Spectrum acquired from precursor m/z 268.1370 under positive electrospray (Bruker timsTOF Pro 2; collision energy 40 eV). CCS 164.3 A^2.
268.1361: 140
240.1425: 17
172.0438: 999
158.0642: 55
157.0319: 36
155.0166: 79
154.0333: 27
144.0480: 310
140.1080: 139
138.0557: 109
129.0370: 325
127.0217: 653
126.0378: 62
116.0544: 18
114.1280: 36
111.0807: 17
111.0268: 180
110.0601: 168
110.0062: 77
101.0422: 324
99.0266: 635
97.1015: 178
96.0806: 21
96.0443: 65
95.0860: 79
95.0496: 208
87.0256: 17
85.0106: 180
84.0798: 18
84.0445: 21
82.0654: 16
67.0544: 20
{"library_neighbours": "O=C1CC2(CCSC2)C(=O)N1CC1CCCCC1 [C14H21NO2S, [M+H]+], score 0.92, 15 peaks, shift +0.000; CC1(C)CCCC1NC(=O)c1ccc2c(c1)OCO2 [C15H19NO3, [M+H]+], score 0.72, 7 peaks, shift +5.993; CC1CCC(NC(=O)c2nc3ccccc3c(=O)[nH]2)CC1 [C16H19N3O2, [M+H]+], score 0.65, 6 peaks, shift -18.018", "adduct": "[M+H]+", "formula": "C14H21NO2S", "fragments": "172.0438 C7H10NO2S+; 144.0480 C6H10NOS+; 129.0370 C6H9OS+; 127.0217 C6H7OS+; 111.0268 C6H7S+; 101.0422 C5H9S+; 99.0266 C5H7S+; 95.0496 C6H7O+", "rdbe": "5", "smiles": "O=C1CC2(CCSC2)C(=O)N1CCC1CCCC1"}
